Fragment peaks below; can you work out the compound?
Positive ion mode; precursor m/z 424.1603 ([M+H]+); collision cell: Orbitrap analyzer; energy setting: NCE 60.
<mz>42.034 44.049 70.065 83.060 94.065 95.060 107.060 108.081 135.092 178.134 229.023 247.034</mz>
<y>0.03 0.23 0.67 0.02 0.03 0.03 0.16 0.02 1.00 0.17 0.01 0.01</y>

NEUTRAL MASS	423.1529
PRECURSOR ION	C22H23FN5OS+
FRAGMENTS	178.134 C10H16N3+, 135.092 C8H11N2+, 107.060 C6H7N2+, 70.065 C4H8N+, 44.049 C2H6N+
FORMULA	C22H22FN5OS
RDBE	14
GROUPS	tertiary amine, benzene ring, piperidine, thiophene, pyrazole, pyrimidine, aryl fluoride
SMILES	Cc1[nH]ncc1C1CCN(Cc2nc3cc(-c4ccc(F)cc4)sc3c(=O)[nH]2)CC1
